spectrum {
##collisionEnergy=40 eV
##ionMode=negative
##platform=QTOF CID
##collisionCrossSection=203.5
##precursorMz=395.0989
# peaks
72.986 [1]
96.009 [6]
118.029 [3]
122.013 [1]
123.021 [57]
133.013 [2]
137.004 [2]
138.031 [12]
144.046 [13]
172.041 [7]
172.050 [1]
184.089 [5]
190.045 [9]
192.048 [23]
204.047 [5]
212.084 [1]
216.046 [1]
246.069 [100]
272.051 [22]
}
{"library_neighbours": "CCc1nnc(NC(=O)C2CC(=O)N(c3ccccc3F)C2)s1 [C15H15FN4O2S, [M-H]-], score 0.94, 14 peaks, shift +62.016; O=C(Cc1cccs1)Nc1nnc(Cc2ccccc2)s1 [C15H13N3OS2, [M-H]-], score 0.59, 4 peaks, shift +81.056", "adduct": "[M-H]-", "neutral_mass": "396.1056", "formula": "C20H17FN4O2S", "precursor_ion": "C20H16FN4O2S-", "rdbe": "14", "groups": "amide, lactam, benzene ring, aryl fluoride", "smiles": "c1(Cc2ccccc2)nnc(NC(=O)C2CC(=O)N(c3ccccc3F)C2)s1", "name": "N-(5-benzyl-1,3,4-thiadiazol-2-yl)-1-(2-fluorophenyl)-5-oxopyrrolidine-3-carboxamide"}
